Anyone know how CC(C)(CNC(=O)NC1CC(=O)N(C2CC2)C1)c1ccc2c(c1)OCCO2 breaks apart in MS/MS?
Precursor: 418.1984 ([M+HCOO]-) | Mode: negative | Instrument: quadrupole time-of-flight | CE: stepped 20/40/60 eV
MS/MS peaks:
# less abundant [5–30 %]
122.060 [C7H8NO-]
# abundant [> 30 %]
372.192 [C20H26N3O4-] 249.124 [C13H17N2O3-] 418.197
CCS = 203.8
